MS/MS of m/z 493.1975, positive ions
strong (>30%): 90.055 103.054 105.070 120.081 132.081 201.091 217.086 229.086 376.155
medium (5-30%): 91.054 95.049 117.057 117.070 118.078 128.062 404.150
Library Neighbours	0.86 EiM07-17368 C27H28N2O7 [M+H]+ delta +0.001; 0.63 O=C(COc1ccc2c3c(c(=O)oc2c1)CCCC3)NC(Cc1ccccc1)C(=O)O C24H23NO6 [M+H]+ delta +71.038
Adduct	[M+H]+
Neutral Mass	492.1897
Candidate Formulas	C27H28N2O7 (+1.2 ppm), C24H35ClF2O4S (-2.1 ppm), C21H34F5O3PS (+3.2 ppm); 165 CHNOPSFCl formulas within 5 ppm
Formula	C27H28N2O7
Diagnostic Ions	120.081 = phenylalanine immonium
Name	EiM07-17364
Smiles	Cc1c(OCC(=O)NC(Cc2ccccc2)C(=O)NCCC(=O)O)ccc2c3c(c(=O)oc12)CCC3
Instrument	Orbitrap ID-X, MSn scans merged into one pseudo-MS2
Collision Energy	NCE 20/30/40/60 merged
